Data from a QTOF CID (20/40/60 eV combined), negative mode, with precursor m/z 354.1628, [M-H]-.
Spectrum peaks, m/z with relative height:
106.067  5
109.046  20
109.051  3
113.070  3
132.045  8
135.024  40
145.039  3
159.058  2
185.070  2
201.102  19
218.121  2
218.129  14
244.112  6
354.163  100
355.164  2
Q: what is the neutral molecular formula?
C20H22FN3O2
Predicted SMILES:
NC(=O)C1CCCN1Cc1ccccc1NC(=O)Cc1cccc(F)c1
